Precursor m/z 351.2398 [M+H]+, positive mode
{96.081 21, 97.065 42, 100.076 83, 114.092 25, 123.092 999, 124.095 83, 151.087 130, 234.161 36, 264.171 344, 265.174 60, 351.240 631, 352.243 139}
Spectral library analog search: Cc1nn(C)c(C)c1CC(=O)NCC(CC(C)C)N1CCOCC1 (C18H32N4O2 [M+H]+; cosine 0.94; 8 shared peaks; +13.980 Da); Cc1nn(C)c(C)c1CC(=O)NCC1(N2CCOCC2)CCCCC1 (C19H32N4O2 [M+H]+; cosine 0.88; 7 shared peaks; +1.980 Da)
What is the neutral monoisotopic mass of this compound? 350.2318
Formulas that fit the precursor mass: C18H30N4O3 (+2.1 ppm), C16H35N2O4P (-2.6 ppm), C18H30F4N2 (-5.7 ppm); 20 CHNOPSFCl formulas within 10 ppm
Deduce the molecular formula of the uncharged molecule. C18H30N4O3
Annotate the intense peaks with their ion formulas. 264.171 C14H22N3O2+; 151.087 C8H11N2O+; 123.092 C7H11N2+
Resolved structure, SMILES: Cc1nn(C)c(C)c1CC(=O)NCC(C1CCOC1)N1CCOCC1
Instrument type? Bruker timsTOF Pro 2
Which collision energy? stepped 20/40/60 eV
CCS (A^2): 187.0
